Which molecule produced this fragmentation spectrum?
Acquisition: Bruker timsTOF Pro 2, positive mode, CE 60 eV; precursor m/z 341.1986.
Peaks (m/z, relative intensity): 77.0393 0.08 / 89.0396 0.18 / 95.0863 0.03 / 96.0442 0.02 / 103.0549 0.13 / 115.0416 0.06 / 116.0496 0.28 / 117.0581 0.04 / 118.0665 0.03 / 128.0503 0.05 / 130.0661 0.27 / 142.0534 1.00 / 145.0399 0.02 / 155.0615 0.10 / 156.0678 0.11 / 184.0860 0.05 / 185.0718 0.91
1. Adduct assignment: [M+H]+
2. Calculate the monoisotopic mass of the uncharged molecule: 340.1899
3. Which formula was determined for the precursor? C19H25N4O2+
4. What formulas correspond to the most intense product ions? 185.0718 C11H9N2O+; 156.0678 C10H8N2+; 142.0534 C9H6N2+; 130.0661 C9H8N+; 116.0496 C8H6N+
5. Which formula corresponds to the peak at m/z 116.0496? C8H6N+
6. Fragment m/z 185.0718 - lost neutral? C8H16N2O
7. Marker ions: 77.0393 = phenyl
8. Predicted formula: C19H24N4O2
9. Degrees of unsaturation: 10
10. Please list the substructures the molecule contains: amide, lactam, benzene ring, pyrazole
11. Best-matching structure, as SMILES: CCC1(CC)CNC(=O)C1NC(=O)c1cc(C)n(-c2ccccc2)n1
12. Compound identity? N-(4,4-diethyl-2-oxopyrrolidin-3-yl)-5-methyl-1-phenyl-1H-pyrazole-3-carboxamide
